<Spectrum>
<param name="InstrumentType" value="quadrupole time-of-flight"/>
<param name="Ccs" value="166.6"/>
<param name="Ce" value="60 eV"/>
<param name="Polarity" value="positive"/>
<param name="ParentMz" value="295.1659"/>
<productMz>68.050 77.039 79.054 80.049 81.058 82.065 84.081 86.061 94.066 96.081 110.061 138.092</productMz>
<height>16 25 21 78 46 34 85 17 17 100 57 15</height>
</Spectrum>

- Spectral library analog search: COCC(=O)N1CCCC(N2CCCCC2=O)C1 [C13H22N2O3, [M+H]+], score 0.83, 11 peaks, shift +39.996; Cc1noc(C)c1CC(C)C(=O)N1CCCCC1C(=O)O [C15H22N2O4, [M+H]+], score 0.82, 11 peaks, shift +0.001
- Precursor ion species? [M+H]+
- Determine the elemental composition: C15H22N2O4
- Give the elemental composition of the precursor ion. C15H23N2O4+
- Assign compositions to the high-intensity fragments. 110.061 C6H8NO+, 96.081 C6H10N+, 84.081 C5H10N+, 82.065 C5H8N+, 81.058 C5H7N+, 80.049 C5H6N+, 79.054 C6H7+, 77.039 C6H5+
- 2D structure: Cc1noc(C)c1CC(C)C(=O)NC(C)(C(=O)O)C1CC1
